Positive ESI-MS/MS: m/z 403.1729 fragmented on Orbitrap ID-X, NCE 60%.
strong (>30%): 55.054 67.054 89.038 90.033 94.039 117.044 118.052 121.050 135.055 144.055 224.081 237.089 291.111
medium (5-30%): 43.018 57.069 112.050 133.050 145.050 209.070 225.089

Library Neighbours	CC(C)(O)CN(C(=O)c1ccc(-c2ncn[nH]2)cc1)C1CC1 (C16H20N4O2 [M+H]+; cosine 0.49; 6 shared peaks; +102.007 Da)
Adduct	[M+H]+
Formula	C19H18N10O
Diagnostic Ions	57.069 = butyl cation
Name	GCN2-IN-1
Smiles	c1nn(C2CCOCC2)cc1Nc1ncc2nnn(-c3ccc4cn[nH]c4c3)c2n1
